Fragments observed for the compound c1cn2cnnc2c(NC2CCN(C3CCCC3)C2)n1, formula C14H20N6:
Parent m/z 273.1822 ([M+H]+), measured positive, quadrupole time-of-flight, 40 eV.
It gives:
minor, <5%: m/z 108.056, 85.076
intermediate, 5-30%: m/z 273.183, 177.090, 162.078, 159.067, 138.128, 136.114, 135.067, 121.051, 109.051, 98.097, 69.070, 68.050
dominant, >30%: m/z 205.120, 188.093, 176.094, 160.062, 136.062, 70.065
